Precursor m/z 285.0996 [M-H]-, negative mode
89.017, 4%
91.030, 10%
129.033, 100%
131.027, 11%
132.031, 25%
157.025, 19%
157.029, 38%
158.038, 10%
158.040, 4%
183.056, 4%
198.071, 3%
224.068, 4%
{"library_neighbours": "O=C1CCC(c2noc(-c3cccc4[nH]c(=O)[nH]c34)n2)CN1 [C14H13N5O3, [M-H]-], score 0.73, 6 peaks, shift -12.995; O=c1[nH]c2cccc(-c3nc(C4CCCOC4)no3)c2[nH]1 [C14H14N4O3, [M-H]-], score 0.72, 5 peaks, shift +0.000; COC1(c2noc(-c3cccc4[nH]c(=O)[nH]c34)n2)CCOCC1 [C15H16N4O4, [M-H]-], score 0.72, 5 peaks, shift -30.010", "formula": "C14H14N4O3", "smiles": "COCC1(c2noc(-c3cccc4[nH]c(=O)[nH]c34)n2)CC1", "instrument": "Bruker timsTOF Pro 2", "collision_energy": "60 eV", "ccs": "171.2"}
